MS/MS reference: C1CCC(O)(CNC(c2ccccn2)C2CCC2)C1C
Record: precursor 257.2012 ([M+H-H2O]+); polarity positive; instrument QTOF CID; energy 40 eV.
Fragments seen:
Big peaks [>30%]: m/z 117.0581	118.0657	131.0731	144.0799	146.0975
Mid-size peaks [5-30%]: m/z 92.0499	130.0646
Small peaks [<5%]: m/z 80.0477	91.0538	95.0854	145.0906
